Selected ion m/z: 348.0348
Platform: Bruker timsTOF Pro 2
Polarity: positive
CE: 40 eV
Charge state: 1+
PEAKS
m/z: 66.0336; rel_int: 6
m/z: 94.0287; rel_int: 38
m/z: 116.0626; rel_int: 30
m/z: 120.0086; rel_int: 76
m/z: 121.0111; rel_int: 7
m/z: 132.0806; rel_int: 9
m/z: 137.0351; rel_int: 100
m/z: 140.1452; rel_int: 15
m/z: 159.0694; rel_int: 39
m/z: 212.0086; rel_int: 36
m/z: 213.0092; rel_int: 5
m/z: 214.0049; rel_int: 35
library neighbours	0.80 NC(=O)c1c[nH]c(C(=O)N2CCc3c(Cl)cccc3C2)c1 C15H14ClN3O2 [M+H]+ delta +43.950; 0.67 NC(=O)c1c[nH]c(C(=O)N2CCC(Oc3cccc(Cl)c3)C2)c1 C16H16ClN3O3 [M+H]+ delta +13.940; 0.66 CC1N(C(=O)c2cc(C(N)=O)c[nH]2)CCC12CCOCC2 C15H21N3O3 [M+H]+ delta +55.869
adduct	[M+H]+
formula	C15H14BrN3O2
fragments	212.0086 C9H11BrN+; 159.0694 C10H9NO+; 137.0351 C6H5N2O2+; 132.0806 C9H10N+; 120.0086 C6H2NO2+; 116.0626 C9H8+; 94.0287 C5H4NO+; 66.0336 C4H4N+
smiles	NC(=O)c1c[nH]c(C(=O)N2CCc3c(Br)cccc3C2)c1
